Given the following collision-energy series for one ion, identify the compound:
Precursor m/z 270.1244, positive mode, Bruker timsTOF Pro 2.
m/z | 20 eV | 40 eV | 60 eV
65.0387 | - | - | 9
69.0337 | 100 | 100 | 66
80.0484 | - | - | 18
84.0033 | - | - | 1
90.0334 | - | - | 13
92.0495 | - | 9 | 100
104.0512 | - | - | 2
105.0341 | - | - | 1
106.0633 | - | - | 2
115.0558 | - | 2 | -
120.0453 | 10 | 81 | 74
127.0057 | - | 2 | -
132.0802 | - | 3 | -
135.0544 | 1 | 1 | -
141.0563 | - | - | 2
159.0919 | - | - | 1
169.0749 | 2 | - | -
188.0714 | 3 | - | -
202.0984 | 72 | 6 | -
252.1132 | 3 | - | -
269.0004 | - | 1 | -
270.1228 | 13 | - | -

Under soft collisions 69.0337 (C4H5O+) leads; under hard collisions 92.0495 (C6H6N+) leads.
Ionized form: [M+H]+. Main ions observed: 202.0984 C11H12N3O+; 120.0453 C7H6NO+; 92.0495 C6H6N+; 90.0334 C6H4N+; 69.0337 C4H5O+. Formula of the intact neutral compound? C15H15N3O2. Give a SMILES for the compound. O=C(Nc1ccccc1-c1nc(C2CC2)no1)C1CC1.
